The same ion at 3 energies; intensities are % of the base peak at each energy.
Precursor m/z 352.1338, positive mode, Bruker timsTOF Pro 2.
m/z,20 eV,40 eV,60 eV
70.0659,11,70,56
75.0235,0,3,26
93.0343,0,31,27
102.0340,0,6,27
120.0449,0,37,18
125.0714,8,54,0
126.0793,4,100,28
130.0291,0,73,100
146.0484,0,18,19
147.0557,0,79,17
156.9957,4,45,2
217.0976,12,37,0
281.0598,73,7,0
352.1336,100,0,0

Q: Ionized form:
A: [M+H]+
Q: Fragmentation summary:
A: 281.0598 C12H13N2O4S+; 217.0976 C12H13N2O2+; 156.9957 C6H5O3S+; 147.0557 C8H7N2O+; 146.0484 C8H6N2O+; 126.0793 C6H10N2O+; 125.0714 C6H9N2O+; 93.0343 C6H5O+
Q: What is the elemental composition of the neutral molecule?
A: C16H21N3O4S
Q: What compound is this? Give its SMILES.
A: CC(C)c1nnc(COc2ccc(S(=O)(=O)N3CCCC3)cc2)o1
